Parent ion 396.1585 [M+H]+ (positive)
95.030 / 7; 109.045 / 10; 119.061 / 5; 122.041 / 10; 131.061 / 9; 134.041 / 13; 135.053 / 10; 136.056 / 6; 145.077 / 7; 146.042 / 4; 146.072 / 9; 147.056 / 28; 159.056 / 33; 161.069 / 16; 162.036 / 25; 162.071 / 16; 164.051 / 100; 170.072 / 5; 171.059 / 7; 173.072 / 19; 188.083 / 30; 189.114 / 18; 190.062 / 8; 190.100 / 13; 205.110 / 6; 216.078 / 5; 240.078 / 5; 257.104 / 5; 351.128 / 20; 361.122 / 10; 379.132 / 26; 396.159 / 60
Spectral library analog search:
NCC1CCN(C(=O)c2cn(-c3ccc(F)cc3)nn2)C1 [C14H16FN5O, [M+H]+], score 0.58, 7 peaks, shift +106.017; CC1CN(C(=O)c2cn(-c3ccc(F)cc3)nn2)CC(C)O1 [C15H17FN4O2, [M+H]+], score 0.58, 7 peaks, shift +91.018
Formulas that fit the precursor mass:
C13H26ClN7O3S (+1.5 ppm), C19H18FN7O2 (+1.6 ppm), C17H26N5O2PS (-8.2 ppm), C18H26ClN5OS (-8.7 ppm); 117 CHNOPSFCl formulas within 10 ppm
Formula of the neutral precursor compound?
C19H18FN7O2
What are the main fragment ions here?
379.132 C19H16FN6O2+; 361.122 C19H14FN6O+; 190.062 C9H8N3O2+; 147.056 C8H7N2O+; 109.045 C7H6F+
Telltale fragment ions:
109.045 = fluorobenzyl
Structure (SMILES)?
NC(=O)c1cccnc1N1CCN(C(=O)c2cn(-c3ccc(F)cc3)nn2)CC1
Instrument:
Bruker timsTOF Pro 2
Collision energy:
stepped 20/40/60 eV
Collision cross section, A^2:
199.8
